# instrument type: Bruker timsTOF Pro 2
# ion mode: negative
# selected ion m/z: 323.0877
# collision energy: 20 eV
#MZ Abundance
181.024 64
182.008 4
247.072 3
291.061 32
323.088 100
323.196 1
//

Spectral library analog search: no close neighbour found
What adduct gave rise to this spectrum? [M-H]-
Candidate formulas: C15H17FN2O3S (+1.8 ppm), C13H19F3N2S2 (+2.5 ppm), C15H20N2O2S2 (-5.1 ppm); 73 CHNOPSFCl formulas within 10 ppm
Candidate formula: C15H17FN2O3S
Q: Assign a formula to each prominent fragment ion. 291.061 C14H12FN2O2S-; 247.072 C13H12FN2S-; 181.024 C8H6FN2S-
Molecule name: methyl 4-[(5-fluoro-4-methyl-1,3-benzothiazol-2-yl)carbamoyl]-3-methylbutanoate
What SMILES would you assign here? Fc1ccc2sc(NC(=O)CC(C)CC(=O)OC)nc2c1C
